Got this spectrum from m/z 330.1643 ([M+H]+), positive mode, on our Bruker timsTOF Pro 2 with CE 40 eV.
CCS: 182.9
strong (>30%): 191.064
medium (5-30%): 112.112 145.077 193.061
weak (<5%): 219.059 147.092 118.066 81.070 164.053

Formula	C18H23N3OS
Smiles	CCN(C(=O)CSc1nc(C)c(C)c(C)c1C#N)C1=CCCC1
